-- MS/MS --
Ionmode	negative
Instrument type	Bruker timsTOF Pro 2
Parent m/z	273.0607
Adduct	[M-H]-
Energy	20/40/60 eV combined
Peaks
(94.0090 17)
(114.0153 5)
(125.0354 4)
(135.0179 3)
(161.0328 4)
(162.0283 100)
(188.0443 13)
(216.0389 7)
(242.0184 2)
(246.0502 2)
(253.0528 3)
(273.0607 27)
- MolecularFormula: C10H9F3N4O2
- Formula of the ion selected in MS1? C10H8F3N4O2-
- Assign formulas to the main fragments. 216.0389 C8H5F3N3O-; 188.0443 C7H5F3N3-; 162.0283 C5H3F3N3-
- Molecular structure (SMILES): CN1C(=O)CC(Nc2ccc(C(F)(F)F)nn2)C1=O
